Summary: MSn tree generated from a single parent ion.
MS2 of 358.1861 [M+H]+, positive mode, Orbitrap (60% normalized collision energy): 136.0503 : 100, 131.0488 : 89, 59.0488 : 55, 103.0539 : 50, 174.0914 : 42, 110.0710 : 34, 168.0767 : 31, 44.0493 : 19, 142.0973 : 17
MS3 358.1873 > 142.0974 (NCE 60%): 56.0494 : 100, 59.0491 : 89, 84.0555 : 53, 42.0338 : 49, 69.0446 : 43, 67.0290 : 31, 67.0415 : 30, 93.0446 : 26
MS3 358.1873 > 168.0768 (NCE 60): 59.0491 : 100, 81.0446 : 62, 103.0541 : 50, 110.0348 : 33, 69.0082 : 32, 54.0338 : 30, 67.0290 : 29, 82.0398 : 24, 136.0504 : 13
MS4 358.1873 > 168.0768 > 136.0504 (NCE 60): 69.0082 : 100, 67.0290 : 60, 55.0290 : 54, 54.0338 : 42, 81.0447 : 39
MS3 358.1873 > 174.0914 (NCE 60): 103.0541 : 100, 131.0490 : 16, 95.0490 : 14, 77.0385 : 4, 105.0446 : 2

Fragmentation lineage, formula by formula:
C18H24N5O3+ -(C12H12N2O2)-> C6H12N3O+
C18H24N5O3+ -(C11H14N2O)-> C7H10N3O2+ -(CH4O)-> C6H6N3O+
C18H24N5O3+ -(C7H12N4O2)-> C11H12NO+
- Deduce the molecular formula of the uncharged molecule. C18H23N5O3
- Translate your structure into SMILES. c1cn(CCOC)nc1NC(=O)N1CCNC(=O)CC1c1ccccc1
